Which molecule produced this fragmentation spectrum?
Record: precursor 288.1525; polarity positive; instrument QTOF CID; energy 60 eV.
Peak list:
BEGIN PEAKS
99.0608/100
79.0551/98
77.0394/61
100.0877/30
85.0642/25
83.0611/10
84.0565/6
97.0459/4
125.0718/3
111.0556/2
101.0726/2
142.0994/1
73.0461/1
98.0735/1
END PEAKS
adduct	[M+H]+
formula	C13H19F2N3O2
smiles	o1nc(CCN(C)C(=O)C2CCCC(F)(F)C2)nc1C
name	3,3-difluoro-N-methyl-N-[2-(5-methyl-1,2,4-oxadiazol-3-yl)ethyl]cyclohexane-1-carboxamide
